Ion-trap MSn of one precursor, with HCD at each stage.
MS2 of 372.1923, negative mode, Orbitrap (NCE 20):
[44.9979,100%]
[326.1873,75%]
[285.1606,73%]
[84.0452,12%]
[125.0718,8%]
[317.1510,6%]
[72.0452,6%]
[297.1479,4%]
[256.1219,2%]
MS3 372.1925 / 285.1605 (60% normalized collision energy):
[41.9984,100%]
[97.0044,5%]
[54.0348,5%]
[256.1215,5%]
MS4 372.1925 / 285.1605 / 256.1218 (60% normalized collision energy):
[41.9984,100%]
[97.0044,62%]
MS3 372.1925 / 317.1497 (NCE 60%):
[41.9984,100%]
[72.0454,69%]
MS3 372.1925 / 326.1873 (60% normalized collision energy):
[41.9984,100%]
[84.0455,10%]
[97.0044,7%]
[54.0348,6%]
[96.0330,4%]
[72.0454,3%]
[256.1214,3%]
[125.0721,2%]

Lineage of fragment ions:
C20H26N3O4-, minus C3H5NO2 gives C17H21N2O2-, minus C2H5 gives C15H16N2O2-
C20H26N3O4-, minus C3H5N gives C17H21N2O4-
C20H26N3O4-, minus CH2O2 gives C19H24N3O2-
Precursor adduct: [M+HCOO]-. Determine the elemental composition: C19H25N3O2. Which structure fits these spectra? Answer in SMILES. CCc1onc(C)c1NC(=O)NCC1CCc2ccccc2CC1.
